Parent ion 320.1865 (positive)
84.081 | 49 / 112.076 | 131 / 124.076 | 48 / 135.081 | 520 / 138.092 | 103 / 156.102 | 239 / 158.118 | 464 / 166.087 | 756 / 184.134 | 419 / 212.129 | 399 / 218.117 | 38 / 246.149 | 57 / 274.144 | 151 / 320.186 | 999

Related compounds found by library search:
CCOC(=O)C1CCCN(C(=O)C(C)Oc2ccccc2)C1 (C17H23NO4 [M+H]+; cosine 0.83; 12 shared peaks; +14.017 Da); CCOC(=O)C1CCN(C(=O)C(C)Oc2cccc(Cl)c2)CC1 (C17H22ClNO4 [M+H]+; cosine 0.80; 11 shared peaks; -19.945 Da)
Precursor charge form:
[M+H]+
Calc. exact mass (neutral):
319.1784
MolecularFormula:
C18H25NO4
Assigned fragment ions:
212.129 C11H18NO3+; 184.134 C10H18NO2+; 166.087 C9H12NO2+; 158.118 C8H16NO2+; 135.081 C9H11O+
Which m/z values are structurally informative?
84.081 = tetrahydropyridinium (piperidine type)
Tentative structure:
CCOC(=O)C1CCCN(C(=O)C(C)Oc2cccc(C)c2)C1
Annotated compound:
ethyl 1-[2-(3-methylphenoxy)propanoyl]piperidine-3-carboxylate
Instrument:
Bruker timsTOF Pro 2
Collision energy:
20 eV
CCS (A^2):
176.2
